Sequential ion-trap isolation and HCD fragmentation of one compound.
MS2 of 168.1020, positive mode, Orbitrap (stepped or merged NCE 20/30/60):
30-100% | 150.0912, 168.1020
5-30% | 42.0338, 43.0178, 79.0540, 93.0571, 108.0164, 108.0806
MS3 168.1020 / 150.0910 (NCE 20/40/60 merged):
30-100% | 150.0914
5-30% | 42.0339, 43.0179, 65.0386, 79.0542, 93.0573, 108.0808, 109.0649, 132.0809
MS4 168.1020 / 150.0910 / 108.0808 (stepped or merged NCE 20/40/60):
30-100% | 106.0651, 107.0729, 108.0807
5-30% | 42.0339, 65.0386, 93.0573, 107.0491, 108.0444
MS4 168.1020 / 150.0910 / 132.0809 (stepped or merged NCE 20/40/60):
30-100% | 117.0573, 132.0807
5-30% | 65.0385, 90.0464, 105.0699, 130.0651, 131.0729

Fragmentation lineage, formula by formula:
C9H14NO2+, minus H2O gives C9H12NO+, minus C2H2O gives C7H10N+
C9H14NO2+, minus H2O gives C9H12NO+, minus H2O gives C9H10N+
1. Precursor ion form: [M+H]+
2. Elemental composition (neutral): C9H13NO2
3. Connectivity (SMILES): CC(=O)C1=C(C)NC(C)CC1=O
4. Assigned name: (2R)-5-acetyl-2,6-dimethyl-2,3-dihydro-1H-pyridin-4-one
